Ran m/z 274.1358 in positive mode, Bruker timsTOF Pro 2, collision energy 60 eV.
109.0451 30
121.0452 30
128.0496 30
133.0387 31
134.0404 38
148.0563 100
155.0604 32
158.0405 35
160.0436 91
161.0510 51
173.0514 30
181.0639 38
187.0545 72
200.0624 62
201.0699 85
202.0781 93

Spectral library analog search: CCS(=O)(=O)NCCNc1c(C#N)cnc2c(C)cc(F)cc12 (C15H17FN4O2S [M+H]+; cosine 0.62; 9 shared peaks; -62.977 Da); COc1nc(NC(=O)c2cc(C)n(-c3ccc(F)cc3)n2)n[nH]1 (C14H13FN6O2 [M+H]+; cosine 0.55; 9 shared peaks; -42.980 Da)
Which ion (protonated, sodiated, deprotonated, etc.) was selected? [M+H]+
What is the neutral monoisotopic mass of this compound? 273.1277
Which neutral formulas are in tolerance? C15H16FN3O (+2.9 ppm), C13H21FNO2P (-3.2 ppm), C14H21ClFNO (-3.8 ppm); 16 CHNOPSFCl formulas within 10 ppm
Proposed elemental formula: C15H16FN3O
Fragment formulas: 202.0781 C11H9FN3+; 200.0624 C11H7FN3+; 158.0405 C10H5FN+
functional_groups: alcohol; nitrile; benzene ring; pyridine; aryl fluoride
Any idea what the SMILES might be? Cc1cc(F)cc2c(NC(C)CCO)c(C#N)cnc12
